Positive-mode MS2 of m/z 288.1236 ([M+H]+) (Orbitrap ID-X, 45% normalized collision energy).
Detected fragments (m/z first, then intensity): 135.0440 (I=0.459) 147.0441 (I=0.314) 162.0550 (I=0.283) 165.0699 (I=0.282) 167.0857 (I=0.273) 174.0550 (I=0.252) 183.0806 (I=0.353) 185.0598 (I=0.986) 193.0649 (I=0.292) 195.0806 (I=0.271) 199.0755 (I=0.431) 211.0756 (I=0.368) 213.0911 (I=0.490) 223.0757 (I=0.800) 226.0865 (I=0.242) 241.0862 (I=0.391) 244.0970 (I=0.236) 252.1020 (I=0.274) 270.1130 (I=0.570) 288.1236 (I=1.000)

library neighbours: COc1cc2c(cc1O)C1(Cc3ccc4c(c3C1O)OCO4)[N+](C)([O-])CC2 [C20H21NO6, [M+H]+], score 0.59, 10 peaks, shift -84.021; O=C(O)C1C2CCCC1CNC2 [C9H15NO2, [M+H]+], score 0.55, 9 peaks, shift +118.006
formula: C16H17NO4
fragments: 270.1130 C16H16NO3+, 241.0862 C15H13O3+, 223.0757 C15H11O2+, 213.0911 C14H13O2+, 211.0756 C14H11O2+, 199.0755 C13H11O2+, 185.0598 C12H9O2+, 135.0440 C8H7O2+
diagnostic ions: 135.0440 = methylenedioxybenzyl or methoxybenzoyl
class: Organoheterocyclic compounds > Benzazepines
groups: alcohol, tertiary amine, benzene ring
smiles: OC1C=C2C3CN(Cc4cc5c(cc43)OCO5)C2CC1O
name: Hippagine
